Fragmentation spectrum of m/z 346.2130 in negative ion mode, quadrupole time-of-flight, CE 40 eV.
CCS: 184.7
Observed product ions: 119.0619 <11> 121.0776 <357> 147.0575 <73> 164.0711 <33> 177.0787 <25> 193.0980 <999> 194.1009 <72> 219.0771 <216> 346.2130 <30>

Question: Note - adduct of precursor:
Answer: [M-H]-
Question: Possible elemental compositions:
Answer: C19H29N3O3 (-1.8 ppm), C15H25N9O (+6.0 ppm), C18H34ClNO3 (-7.0 ppm); 20 CHNOPSFCl formulas within 10 ppm
Question: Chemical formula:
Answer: C19H29N3O3
Question: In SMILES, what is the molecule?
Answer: COCC(=O)Nc1cccc(CNC(=O)NCC2CCC(C)CC2)c1
